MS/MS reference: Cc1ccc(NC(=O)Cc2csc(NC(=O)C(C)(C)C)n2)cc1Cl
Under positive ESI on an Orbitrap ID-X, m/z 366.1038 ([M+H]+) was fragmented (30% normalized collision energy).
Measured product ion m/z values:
mz[57.070]=20 | mz[197.074]=100 | mz[225.069]=17 | mz[348.093]=3 | mz[366.103]=18
